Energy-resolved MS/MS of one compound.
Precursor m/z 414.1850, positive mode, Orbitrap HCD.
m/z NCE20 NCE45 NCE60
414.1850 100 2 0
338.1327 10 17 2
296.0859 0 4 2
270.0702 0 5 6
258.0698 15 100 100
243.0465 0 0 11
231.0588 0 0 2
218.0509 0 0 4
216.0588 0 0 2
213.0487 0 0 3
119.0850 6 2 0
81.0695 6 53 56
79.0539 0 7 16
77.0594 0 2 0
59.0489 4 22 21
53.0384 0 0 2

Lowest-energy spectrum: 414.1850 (C22H28N3O3S+) on top. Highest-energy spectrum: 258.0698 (C13H12N3OS+) on top.
- Which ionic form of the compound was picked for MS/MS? [M+H]+
- Assigned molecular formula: C22H27N3O3S
- Annotated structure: COCCOC1CCC(Nc2cc(=O)n(C)c3ccc(-c4cncs4)cc23)CC1
- Name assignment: CD38 inhibitor 1
